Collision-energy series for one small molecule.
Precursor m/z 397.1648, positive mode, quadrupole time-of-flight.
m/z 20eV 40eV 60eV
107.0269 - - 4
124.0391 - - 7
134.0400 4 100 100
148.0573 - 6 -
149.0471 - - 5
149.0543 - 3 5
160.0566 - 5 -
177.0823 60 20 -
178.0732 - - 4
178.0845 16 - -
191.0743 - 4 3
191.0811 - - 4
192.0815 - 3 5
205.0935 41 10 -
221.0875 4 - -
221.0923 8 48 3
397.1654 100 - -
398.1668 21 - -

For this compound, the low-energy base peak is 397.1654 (C19H21F4N4O+) and the high-energy base peak is 134.0400 (C8H5FN+).
Q: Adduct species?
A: [M+H]+
Q: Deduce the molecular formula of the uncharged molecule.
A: C19H20F4N4O
Q: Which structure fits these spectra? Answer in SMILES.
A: Cc1nn(CC(F)(F)F)c(C)c1C1COCCN1Cc1ccc(C#N)cc1F
Q: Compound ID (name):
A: 4-({3-[3,5-dimethyl-1-(2,2,2-trifluoroethyl)-1H-pyrazol-4-yl]morpholin-4-yl}methyl)-3-fluorobenzonitrile
